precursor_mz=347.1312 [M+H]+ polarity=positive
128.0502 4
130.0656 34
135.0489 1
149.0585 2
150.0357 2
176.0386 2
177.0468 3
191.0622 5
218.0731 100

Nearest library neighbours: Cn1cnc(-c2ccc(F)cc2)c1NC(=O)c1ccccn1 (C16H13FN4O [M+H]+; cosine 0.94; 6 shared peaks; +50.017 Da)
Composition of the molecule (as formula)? C20H15FN4O
Give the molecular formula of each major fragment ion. 218.0731 C11H9FN3O+, 130.0656 C9H8N+
Count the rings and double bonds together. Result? 15
Molecular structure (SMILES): Cn1cnc(-c2ccc(F)cc2)c1NC(=O)c1nccc2ccccc12
Which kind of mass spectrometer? Bruker timsTOF Pro 2
Which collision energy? 40 eV
Collision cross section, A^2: 184.0
